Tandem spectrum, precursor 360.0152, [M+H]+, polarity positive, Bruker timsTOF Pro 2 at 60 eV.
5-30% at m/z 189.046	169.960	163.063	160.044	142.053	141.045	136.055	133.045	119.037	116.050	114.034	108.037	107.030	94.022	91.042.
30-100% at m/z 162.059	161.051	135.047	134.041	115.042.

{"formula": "C16H11BrFN3O", "smiles": "O=C(Nc1ccccc1Br)c1ccc(-n2cccn2)c(F)c1", "name": "N-(2-bromophenyl)-3-fluoro-4-(1H-pyrazol-1-yl)benzamide"}
